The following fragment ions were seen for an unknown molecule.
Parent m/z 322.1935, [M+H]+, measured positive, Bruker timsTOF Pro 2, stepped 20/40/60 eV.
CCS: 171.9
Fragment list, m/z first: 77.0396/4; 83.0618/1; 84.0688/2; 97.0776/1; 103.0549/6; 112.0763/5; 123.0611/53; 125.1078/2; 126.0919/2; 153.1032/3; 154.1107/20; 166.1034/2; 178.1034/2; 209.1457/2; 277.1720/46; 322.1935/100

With [M+H]+ as the ion type, we get M = 322.1935 - 1.0073 = 321.1862.
Mass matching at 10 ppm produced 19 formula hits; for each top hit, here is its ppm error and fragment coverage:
C17H24FN3O2 +3.0 ppm, 98%
C20H23N3O +6.6 ppm, 57%
C10H21F2N9O +7.8 ppm, 64%
Highest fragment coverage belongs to C17H24FN3O2, which deviates by +3.0 ppm and has RDBE 7.
Interpreting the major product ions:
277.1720 C16H22FN2O+, loss of formamide (or NH3 + CO) (CH3NO)
154.1107 C8H14N2O+, loss of C9H11FNO
123.0611 C8H8F+, loss of C9H17N3O2
112.0763 C6H10NO+, loss of C11H15FN2O
It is 3-{4-[(2-fluoro-5-methylphenyl)methyl]piperazin-1-yl}oxolane-3-carboxamide, C17H24FN3O2; SMILES string Cc1ccc(F)c(CN2CCN(C3(C(N)=O)CCOC3)CC2)c1.
